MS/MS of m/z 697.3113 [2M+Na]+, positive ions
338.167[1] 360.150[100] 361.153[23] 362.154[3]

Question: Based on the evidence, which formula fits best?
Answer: C17H21F2N3O2
Question: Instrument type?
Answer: Bruker timsTOF Pro 2
Question: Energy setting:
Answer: stepped 20/40/60 eV
Question: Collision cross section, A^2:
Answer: 248.7
